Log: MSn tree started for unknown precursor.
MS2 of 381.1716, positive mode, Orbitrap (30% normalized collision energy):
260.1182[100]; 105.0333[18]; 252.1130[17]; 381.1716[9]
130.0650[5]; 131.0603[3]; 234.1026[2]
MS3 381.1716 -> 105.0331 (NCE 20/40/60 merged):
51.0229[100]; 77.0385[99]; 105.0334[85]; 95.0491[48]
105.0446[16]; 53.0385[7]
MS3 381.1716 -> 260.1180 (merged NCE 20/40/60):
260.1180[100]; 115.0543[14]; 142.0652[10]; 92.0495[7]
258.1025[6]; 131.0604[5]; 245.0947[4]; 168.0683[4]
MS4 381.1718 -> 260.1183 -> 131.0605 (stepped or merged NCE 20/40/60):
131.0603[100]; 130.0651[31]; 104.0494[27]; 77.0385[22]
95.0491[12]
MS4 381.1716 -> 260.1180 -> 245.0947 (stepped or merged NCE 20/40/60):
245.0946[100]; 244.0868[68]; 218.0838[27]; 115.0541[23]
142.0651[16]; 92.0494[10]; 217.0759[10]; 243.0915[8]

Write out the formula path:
C24H21N4O+ -(C17H16N4)-> C7H5O+
C24H21N4O+ -(C7H7NO)-> C17H14N3+ -(C9H7N)-> C8H7N2+
C24H21N4O+ -(C7H7NO)-> C17H14N3+ -(CH3)-> C16H11N3+
Adduct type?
[M+H]+
Neutral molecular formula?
C24H20N4O
Give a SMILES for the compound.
O=C(NC(Cc1c[nH]c2ccccc12)c1nc2ccccc2[nH]1)c1ccccc1
